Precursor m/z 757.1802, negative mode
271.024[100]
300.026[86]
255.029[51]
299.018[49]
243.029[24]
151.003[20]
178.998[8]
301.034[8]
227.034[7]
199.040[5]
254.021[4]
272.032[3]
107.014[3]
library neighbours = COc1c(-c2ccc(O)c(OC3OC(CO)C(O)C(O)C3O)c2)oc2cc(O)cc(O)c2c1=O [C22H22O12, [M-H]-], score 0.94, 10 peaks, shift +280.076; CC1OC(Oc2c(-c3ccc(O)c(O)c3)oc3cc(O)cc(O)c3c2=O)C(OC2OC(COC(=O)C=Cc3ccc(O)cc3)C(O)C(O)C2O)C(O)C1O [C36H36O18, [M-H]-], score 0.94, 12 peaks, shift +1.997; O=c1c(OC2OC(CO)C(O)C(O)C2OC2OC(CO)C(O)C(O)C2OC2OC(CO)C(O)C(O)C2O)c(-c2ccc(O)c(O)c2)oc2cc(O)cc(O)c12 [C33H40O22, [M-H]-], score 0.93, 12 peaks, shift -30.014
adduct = [M-H]-
formula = C32H38O21
diagnostic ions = 151.003 = flavonoid A-ring RDA ion (1,3A-)
smiles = OCC1OC(OC2C(O)C(CO)OC(Oc3c(-c4ccc(O)c(O)c4)oc4cc(O)cc(O)c4c3=O)C2O)C(OC2OCC(O)C(O)C2O)C(O)C1O
instrument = Orbitrap ID-X
collision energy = NCE 60%
